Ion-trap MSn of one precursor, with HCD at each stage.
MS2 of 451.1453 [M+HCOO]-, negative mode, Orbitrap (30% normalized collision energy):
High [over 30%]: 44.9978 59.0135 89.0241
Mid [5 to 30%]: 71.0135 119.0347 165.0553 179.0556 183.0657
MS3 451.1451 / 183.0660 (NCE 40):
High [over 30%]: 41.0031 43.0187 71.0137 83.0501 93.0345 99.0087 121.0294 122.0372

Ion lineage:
C18H27O13-, minus C9H16O9 gives C9H11O4-
Which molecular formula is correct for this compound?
C17H26O11
What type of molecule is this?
Lipids and lipid-like molecules > Prenol lipids > Terpene glycosides
NP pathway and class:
Terpenoids > Monoterpenoids
In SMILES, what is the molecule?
CC(=O)OC1(C)CC(O)C2(O)C=COC(OC3OC(CO)C(O)C(O)C3O)C12
Compound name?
8-O-Acetylharpagide
